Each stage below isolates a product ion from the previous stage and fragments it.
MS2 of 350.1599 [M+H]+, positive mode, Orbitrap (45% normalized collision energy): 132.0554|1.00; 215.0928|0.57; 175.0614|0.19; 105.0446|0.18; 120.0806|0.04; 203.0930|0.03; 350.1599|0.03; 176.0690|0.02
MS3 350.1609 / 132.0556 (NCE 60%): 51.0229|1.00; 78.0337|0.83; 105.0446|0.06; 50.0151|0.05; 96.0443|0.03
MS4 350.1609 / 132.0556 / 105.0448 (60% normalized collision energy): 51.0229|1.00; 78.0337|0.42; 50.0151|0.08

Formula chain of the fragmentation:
C19H20N5O2+, minus C12H14N2O2 gives C7H6N3+, minus CHN gives C6H5N2+
1. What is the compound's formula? C19H19N5O2
2. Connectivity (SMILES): Cc1ccccc1NC(=O)Cn1nc(-c2cccnc2)n(C2CC2)c1=O
